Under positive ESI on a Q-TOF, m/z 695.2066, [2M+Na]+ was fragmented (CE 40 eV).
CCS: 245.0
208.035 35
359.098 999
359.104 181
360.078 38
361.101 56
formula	C17H15F3N2O2
